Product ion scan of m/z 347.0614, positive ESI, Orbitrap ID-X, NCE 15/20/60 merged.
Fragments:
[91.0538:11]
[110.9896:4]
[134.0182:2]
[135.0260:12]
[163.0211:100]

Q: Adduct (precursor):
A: [M+H]+
Q: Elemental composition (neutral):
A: C17H15ClN2O2S
Q: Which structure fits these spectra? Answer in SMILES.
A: O=C(NCc1ccc(Cl)cc1)NCc1ccc(-c2ccsc2)o1
